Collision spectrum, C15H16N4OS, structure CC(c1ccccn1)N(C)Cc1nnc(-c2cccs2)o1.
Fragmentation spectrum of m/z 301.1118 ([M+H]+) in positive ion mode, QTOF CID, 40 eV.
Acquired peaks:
s [over 30%] at m/z 106.0654 [C7H8N+].
m [5 to 30%] at m/z 149.1080 [C9H13N2+].
w [up to 5%] at m/z 78.0338 [C5H4N+].
Collision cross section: 169.7
